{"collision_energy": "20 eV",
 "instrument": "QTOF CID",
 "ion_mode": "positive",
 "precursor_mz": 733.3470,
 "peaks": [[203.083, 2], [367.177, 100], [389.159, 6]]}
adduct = [2M+H]+
neutral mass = 366.1692
formula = C20H22N4O3
smiles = O=c1n(CC)c2ccccc2n1CC(=O)Nc1cccc(C(=O)NCC)c1
name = N-ethyl-3-[2-(3-ethyl-2-oxo-2,3-dihydro-1H-1,3-benzodiazol-1-yl)acetamido]benzamide
